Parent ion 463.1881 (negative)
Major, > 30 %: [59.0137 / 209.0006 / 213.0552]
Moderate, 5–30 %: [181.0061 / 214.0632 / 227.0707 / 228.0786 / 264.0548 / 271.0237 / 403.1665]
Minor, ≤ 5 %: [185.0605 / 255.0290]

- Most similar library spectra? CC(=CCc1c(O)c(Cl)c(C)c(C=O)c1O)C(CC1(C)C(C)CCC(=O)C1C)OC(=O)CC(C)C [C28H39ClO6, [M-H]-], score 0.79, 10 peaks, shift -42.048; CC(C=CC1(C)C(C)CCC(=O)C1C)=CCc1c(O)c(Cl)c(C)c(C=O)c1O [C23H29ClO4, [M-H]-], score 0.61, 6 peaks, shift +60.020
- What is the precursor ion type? [M-H]-
- So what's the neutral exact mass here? 464.1966
- Formula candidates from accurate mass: C16H37N2O9PS (-0.8 ppm), C25H33ClO6 (-2.6 ppm), C14H28F4N8O3S (+2.7 ppm); 118 CHNOPSFCl formulas within 5 ppm
- Which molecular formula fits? C25H33ClO6
- Give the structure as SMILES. CC(=O)OC(CC1(C)C(C)CCC(=O)C1C)C(C)=CCc1c(O)c(Cl)c(C)c(C=O)c1O
- List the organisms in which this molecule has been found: Neonectria coccinea, Nectria selenosporii
- Which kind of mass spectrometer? Orbitrap ID-X
- Collision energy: 60% (normalized)
